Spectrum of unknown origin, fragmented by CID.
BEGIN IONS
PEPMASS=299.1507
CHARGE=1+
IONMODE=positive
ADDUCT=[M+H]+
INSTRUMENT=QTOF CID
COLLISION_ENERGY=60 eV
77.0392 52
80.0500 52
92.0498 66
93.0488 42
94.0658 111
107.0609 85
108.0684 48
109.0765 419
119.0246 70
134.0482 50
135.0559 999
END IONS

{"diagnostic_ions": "77.0392 = phenyl", "formula": "C16H18N4O2", "rdbe": "10", "groups": "amide; urea; benzene ring; pyridine", "name": "3-{[(3-methylpyridin-4-yl)carbamoyl]amino}-N-phenylpropanamide", "smiles": "Cc1cnccc1NC(=O)NCCC(=O)Nc1ccccc1"}
